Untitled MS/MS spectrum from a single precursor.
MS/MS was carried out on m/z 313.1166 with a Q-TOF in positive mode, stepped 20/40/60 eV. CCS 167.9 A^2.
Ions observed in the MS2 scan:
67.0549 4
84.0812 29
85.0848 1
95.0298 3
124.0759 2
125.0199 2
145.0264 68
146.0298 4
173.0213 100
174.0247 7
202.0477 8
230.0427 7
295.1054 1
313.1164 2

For [M+H]+ the neutral molecule weighs 313.1166 - 1.0073 = 312.1093.
Taking C15H15F3N2O2 from the 52 candidates at 10 ppm (+2.4 ppm error, RDBE 8).
Formulas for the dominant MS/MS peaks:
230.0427 C10H7F3NO2+, loss of C5H9N
202.0477 C9H7F3NO+, loss of C6H9NO
173.0213 C8H4F3O+, loss of C7H12N2O
145.0264 C7H4F3+, loss of C8H12N2O2
84.0812 C5H10N+, loss of C10H6F3NO2
67.0549 C5H7+, loss of C10H9F3N2O2
Which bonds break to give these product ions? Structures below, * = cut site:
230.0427 *C(=O)CNC(=O)c1ccccc1C(F)(F)F
202.0477 *CNC(=O)c1ccccc1C(F)(F)F
173.0213 *C(=O)c1ccccc1C(F)(F)F
145.0264 *c1ccccc1C(F)(F)F
The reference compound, O=C(NCC(=O)N1CC2(CC2)C1)c1ccccc1C(F)(F)F, has the formula C15H15F3N2O2.
